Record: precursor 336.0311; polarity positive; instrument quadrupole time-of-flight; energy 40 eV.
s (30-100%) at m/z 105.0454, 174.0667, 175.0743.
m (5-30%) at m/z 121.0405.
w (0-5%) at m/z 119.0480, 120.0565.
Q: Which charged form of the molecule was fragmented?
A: [M+H]+
Q: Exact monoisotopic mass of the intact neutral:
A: 335.0228
Q: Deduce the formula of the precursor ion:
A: C15H12Cl2N3O2+
Q: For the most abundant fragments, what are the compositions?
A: 174.0667 C9H8N3O+
Q: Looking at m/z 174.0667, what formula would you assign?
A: C9H8N3O+
Q: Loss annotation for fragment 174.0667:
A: C6H4Cl2O
Q: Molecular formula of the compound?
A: C15H11Cl2N3O2
Q: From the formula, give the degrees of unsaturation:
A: 11
Q: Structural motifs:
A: benzene ring, pyridine, aryl chloride
Q: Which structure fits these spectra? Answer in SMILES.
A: CC(Oc1ccc(Cl)cc1Cl)c1nc(-c2ccncc2)no1
